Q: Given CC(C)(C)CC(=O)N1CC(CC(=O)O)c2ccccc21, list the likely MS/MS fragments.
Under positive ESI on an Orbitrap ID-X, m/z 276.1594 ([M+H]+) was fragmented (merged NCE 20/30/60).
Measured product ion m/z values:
41.0386 (34, C3H5+), 43.0542 (25, C3H7+), 57.0698 (450, C4H9+), 71.0855 (155, C5H11+), 99.0804 (174, C6H11O+), 118.0650 (632, C8H8N+), 132.0807 (20, C9H10N+), 160.0757 (109, C10H10NO+), 178.0864 (999, C10H12NO2+), 276.1598 (121, C16H22NO3+)
